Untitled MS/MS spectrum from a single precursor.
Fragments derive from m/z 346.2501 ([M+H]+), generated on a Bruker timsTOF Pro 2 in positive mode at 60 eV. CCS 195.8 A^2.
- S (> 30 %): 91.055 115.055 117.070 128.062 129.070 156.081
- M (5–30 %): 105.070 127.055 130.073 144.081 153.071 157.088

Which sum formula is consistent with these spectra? C20H31N3O2. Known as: N-cyclopropyl-N-(2-hydroxy-2-methylpropyl)-4-[(4-methylpiperazin-1-yl)methyl]benzamide. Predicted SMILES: CN1CCN(Cc2ccc(C(=O)N(CC(C)(C)O)C3CC3)cc2)CC1.
